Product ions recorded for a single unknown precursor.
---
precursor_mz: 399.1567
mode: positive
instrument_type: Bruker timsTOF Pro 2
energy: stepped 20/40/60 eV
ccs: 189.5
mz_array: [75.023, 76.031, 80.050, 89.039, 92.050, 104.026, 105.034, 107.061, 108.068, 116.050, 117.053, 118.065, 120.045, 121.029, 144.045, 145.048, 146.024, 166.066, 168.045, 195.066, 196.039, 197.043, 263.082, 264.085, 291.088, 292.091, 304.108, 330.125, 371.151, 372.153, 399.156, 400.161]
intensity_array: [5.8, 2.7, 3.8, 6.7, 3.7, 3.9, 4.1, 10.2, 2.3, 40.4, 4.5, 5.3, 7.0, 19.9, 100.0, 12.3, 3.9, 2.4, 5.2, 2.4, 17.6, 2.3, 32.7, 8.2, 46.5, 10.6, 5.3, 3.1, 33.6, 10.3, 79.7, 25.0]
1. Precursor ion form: [M+H]+
2. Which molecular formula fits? C22H18N6O2
3. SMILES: c1cn(-c2cccc(C(=O)Nc3ccc(C(=O)NCc4ccncc4)cc3)c2)nn1
4. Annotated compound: N-(4-{[(pyridin-4-yl)methyl]carbamoyl}phenyl)-3-(1H-1,2,3-triazol-1-yl)benzamide
